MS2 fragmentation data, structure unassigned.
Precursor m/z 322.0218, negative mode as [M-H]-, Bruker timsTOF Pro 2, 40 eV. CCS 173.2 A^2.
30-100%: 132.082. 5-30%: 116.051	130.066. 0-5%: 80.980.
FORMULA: C14H13NO4S2
SMILES: CC1Cc2ccccc2N1S(=O)(=O)c1cc(C(=O)O)cs1
